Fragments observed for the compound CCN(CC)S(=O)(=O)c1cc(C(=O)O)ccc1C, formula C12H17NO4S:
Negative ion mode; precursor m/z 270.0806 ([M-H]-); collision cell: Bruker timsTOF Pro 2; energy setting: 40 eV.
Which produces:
[[63.9627,93] = O2S-; [64.9705,90] = HO2S-; [136.0441,100] = C4H10NO2S-; [154.0077,2] = C7H6O2S-]
